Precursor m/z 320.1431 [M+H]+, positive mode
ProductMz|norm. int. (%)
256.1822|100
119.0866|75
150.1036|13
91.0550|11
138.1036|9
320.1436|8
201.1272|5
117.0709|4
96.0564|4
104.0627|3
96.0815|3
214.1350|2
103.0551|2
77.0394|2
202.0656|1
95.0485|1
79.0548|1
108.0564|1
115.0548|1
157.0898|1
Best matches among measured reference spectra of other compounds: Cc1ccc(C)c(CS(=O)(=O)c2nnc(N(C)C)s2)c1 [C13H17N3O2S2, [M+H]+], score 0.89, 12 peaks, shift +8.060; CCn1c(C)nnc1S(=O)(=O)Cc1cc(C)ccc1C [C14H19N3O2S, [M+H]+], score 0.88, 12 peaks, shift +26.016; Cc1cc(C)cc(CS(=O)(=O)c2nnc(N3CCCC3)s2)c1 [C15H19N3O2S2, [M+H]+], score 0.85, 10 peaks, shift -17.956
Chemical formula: C16H21N3O2S
Annotated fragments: 138.1036 C7H12N3+; 119.0866 C9H11+; 117.0709 C9H9+; 96.0564 C4H6N3+; 91.0550 C7H7+
Which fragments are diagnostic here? 91.0550 = benzyl/tropylium; 77.0394 = phenyl
Report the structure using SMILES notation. c12nnc(S(=O)(=O)Cc3ccc(C)c(C)c3)n1CCCCC2
Best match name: 3-[(3,4-dimethylphenyl)methanesulfonyl]-5H,6H,7H,8H,9H-[1,2,4]triazolo[4,3-a]azepine
Which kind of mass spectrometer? Bruker timsTOF Pro 2
Energy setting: stepped 20/40/60 eV
Collision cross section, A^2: 170.2
